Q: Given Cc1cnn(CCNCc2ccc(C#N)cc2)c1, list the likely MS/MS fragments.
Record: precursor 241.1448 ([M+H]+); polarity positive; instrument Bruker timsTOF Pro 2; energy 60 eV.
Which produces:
dominant, > 30 %	89.039 [C7H5+], 116.050 [C8H6N+]
intermediate, 5–30 %	90.034 [C6H4N+]
minor, ≤ 5 %	63.023
Ion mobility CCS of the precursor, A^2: 162.6
